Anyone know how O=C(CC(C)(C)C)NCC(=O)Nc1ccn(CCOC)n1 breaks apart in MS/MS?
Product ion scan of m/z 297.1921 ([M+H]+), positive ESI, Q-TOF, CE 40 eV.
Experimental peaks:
- s, above 30% of base peak: 110.0719 [C5H8N3+]; 142.0983 [C6H12N3O+]
- m, 5-30%: 99.0812 [C6H11O+]
- w, below 5%: 71.0860 [C5H11+]; 83.0612 [C4H7N2+]; 84.0557 [C3H6N3+]; 93.0448 [C5H5N2+]; 182.0945
Ion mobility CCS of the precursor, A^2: 174.0
